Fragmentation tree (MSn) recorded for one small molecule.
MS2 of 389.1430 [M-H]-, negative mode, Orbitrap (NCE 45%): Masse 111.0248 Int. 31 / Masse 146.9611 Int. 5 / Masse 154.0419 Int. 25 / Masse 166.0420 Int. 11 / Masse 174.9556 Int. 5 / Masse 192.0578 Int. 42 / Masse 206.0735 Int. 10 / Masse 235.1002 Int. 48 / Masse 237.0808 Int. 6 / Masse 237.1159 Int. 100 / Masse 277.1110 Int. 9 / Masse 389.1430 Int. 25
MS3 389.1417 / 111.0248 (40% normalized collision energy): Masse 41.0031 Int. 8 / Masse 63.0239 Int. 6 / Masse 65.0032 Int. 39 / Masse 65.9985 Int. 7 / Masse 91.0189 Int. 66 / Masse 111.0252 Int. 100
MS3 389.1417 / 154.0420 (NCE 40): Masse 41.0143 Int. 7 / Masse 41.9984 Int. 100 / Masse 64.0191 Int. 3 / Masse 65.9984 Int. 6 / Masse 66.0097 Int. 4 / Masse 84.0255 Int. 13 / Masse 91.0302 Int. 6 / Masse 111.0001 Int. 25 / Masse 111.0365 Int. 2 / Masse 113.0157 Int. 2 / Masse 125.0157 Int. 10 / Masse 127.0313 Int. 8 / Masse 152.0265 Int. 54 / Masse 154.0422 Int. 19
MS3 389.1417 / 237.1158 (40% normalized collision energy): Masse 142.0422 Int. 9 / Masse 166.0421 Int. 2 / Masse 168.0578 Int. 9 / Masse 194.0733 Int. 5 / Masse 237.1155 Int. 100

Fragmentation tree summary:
C19H19F2N4O3-, minus C13H15FN4O2 gives C6H4FO-
C19H19F2N4O3-, minus C13H14FNO2 gives C6H5FN3O-
C19H19F2N4O3-, minus C8H5FO2 gives C11H14FN4O-
1. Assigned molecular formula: C19H20F2N4O3
2. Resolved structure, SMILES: Cc1nc(N2CC3CN(C(=O)COc4ccccc4F)CC3C2)[nH]c(=O)c1F
